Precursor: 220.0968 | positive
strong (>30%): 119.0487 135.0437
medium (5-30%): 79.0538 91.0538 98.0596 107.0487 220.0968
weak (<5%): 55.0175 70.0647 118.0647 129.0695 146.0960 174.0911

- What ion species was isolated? [M+H]+
- Mass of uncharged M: 219.0895
- Neutral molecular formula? C12H13NO3
- Report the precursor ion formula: C12H14NO3+
- Fragment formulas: 135.0437 C8H7O2+; 119.0487 C8H7O+; 91.0538 C7H7+
- DBE: 7
- Which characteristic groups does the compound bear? carboxylic acid, lactam, benzene ring
- Tentative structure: c1(C(=O)O)cccc(CN2CCCC2=O)c1
- Instrument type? Orbitrap ID-X
- Which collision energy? NCE 45
